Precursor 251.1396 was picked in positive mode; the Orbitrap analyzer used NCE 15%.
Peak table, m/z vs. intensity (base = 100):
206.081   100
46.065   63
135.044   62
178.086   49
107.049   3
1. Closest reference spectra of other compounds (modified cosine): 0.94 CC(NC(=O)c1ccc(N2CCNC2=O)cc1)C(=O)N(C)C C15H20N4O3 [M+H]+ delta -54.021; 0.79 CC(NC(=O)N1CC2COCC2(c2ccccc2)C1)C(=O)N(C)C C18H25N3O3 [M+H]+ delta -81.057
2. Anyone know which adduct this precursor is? [M+H]+
3. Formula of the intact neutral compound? C13H18N2O3
4. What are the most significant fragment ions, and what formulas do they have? 206.081 C11H12NO3+; 135.044 C8H7O2+; 46.065 C2H8N+
5. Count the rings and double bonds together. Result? 6
6. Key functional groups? amide, furan
7. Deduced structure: CC(NC(=O)c1ccoc1C1CC1)C(=O)N(C)C
